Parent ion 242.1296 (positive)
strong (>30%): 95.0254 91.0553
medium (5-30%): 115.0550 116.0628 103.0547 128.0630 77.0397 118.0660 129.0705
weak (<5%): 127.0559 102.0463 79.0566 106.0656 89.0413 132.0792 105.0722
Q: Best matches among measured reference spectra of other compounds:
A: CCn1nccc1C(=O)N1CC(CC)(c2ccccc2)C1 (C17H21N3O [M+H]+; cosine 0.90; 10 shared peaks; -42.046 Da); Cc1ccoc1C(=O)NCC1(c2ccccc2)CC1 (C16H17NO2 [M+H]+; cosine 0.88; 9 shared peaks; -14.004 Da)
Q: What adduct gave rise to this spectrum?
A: [M+H]+
Q: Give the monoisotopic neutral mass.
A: 241.1215
Q: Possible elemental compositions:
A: C14H15N3O (+3.4 ppm), C12H20NO2P (-3.5 ppm), C6H19N5O3S (+6.1 ppm), C8H17F2N3O3 (-6.1 ppm), C10H21ClFNO2 (-9.0 ppm); 11 CHNOPSFCl formulas within 10 ppm
Q: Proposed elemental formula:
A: C14H15N3O
Q: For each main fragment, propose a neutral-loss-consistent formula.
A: 116.0628 C9H8+; 115.0550 C9H7+; 103.0547 C8H7+; 95.0254 C4H3N2O+; 91.0553 C7H7+
Q: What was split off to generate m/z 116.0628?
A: C5H8N3O
Q: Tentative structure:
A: O=C(NCC1(c2ccccc2)CC1)c1cc[nH]n1
Q: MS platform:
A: Bruker timsTOF Pro 2
Q: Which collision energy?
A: 60 eV
Q: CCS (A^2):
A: 154.8
